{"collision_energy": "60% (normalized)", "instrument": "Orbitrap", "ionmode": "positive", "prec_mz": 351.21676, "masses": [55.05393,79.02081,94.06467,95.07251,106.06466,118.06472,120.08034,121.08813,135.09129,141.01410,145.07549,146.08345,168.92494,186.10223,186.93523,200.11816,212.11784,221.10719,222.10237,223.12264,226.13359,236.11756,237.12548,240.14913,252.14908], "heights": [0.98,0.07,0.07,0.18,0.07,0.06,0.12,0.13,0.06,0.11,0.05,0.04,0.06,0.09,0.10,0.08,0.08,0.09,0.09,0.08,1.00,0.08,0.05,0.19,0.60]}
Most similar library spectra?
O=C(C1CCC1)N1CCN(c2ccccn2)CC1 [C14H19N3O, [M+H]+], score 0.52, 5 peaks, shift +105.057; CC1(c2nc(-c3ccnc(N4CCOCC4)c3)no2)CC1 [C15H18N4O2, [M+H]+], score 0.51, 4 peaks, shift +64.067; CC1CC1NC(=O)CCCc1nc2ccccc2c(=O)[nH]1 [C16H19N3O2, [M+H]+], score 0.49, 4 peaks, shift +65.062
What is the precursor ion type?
[M+H]+
MolecularFormula:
C21H26N4O
Precursor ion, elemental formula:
C21H27N4O+
Major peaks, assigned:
252.14908 C16H18N3+, 240.14913 C15H18N3+, 226.13359 C14H16N3+, 222.10237 C14H12N3+, 121.08813 C8H11N+, 120.08034 C8H10N+, 95.07251 C6H9N+, 55.05393 C4H7+
RDB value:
11
Structure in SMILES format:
Cc1ccccc1Nc1nccc(C2CCCN(C(=O)C3CCC3)C2)n1
